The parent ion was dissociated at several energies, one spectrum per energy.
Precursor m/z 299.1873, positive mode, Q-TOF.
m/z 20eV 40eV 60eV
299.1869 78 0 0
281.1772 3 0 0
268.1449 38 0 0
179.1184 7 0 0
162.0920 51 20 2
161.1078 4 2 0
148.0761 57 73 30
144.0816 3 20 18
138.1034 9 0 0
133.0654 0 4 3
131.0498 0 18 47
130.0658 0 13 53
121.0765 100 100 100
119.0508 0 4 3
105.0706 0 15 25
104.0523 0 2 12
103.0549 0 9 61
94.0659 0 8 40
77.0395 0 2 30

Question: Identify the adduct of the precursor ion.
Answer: [M+H]+
Question: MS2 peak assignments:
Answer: 268.1449 C16H18N3O+; 162.0920 C10H12NO+; 148.0761 C9H10NO+; 144.0816 C10H10N+; 131.0498 C9H7O+; 130.0658 C9H8N+; 121.0765 C7H9N2+; 105.0706 C8H9+
Question: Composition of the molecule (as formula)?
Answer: C17H22N4O
Question: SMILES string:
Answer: CNCCc1ccccc1C(=O)NC1CCCc2cn[nH]c21
Question: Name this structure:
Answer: 2-[2-(methylamino)ethyl]-N-(4,5,6,7-tetrahydro-1H-indazol-7-yl)benzamide
